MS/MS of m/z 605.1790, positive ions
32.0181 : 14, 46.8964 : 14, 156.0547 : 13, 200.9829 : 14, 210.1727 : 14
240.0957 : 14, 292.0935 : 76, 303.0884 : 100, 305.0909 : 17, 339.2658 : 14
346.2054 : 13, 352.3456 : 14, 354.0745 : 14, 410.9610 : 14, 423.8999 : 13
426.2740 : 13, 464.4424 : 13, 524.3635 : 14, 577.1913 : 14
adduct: [2M+H]+
formula: C13H19ClN2O2S
rdbe: 5
instrument: Bruker timsTOF Pro 2
collision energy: stepped 20/40/60 eV
ccs: 223.2
